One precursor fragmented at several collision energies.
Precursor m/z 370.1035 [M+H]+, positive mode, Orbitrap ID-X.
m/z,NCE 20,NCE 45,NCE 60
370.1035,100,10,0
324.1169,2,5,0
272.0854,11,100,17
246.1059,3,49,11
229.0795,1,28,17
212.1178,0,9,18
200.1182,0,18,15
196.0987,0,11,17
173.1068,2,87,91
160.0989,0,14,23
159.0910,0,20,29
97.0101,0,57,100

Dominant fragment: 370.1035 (C19H20N3OS2+) at low energy, 97.0101 (C5H5S+) at high energy.
{"fragments": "272.0854 C14H14N3OS+; 246.1059 C13H16N3S+; 229.0795 C13H13N2S+; 212.1178 C13H14N3+; 200.1182 C12H14N3+; 196.0987 C13H12N2+; 97.0101 C5H5S+", "formula": "C19H19N3OS2", "smiles": "Cc1cccc(-n2nc3c(c2NC(=O)Cc2cccs2)CSC3)c1C"}
